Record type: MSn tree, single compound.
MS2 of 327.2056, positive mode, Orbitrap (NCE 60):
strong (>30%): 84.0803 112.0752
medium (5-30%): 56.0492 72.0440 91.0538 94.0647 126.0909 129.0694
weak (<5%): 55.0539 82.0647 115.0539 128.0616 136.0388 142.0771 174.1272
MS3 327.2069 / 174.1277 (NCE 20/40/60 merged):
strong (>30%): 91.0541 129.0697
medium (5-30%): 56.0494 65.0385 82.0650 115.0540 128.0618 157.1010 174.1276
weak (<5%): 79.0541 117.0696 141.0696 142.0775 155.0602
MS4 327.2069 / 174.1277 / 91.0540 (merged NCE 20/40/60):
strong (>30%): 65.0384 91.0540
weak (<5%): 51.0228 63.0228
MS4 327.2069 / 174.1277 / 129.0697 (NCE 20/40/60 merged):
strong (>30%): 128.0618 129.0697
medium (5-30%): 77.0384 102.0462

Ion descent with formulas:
C20H27N2O2+, minus C8H11NO2 gives C12H16N+, minus C5H9N gives C7H7+
C20H27N2O2+, minus C8H11NO2 gives C12H16N+, minus C2H7N gives C10H9+
1. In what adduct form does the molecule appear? [M+H]+
2. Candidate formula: C20H26N2O2
3. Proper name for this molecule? 1-(4-{6-phenyl-2-azaspiro[3.3]heptane-2-carbonyl}piperidin-1-yl)ethan-1-one
4. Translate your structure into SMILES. C1CN(C(C)=O)CCC1C(=O)N1CC2(CC(c3ccccc3)C2)C1
